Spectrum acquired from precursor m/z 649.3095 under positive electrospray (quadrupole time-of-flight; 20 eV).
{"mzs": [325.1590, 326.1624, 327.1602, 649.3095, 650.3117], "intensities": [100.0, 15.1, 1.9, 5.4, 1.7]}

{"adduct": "[2M+H]+", "neutral_mass": "324.1508", "formula": "C16H24N2O3S", "precursor_ion": "C32H49N4O6S2+"}
